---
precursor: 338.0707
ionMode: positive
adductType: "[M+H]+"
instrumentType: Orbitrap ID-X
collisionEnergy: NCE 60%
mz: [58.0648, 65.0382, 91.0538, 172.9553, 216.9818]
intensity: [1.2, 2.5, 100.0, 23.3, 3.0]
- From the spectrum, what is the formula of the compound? C17H17Cl2NO2
- Anything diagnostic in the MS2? 91.0538 = benzyl/tropylium
- In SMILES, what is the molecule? CN(CCOC(=O)c1ccc(Cl)cc1Cl)Cc1ccccc1
